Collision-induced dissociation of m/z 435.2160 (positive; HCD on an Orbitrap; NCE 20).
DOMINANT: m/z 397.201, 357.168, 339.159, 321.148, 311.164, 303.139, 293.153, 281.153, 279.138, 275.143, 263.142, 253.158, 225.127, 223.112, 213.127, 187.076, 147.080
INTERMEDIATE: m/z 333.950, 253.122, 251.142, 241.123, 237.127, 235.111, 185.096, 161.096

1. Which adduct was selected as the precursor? [M+H]+
2. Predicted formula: C24H31FO6
3. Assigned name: Triamcinolone acetonide
4. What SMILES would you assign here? CC1(C)OC2CC3C4CCC5=CC(=O)C=CC5(C)C4(F)C(O)CC3(C)C2(C(=O)CO)O1
